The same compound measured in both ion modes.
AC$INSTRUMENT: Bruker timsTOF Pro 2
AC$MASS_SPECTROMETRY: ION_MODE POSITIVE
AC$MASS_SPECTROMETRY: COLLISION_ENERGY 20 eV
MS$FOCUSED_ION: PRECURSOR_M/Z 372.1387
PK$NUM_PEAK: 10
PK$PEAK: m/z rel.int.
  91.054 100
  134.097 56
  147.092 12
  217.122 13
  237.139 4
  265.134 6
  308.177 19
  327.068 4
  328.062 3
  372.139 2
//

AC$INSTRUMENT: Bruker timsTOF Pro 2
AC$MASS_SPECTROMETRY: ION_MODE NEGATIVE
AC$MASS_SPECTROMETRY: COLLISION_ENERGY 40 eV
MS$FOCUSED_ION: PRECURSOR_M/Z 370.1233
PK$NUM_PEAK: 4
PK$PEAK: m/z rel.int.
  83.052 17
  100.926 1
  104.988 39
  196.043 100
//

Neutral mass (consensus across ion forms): 371.1314 from 372.1387 as [M+H]+; 371.1306 from 370.1233 as [M-H]-
1. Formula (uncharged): C19H21N3O3S
2. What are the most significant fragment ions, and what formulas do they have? from the [M-H]- precursor, 196.043 C9H10NO2S-; 104.988 C2H3NO2S-
3. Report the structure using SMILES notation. CCc1ccc(-c2noc(C(C)NS(=O)(=O)Cc3ccccc3)n2)cc1
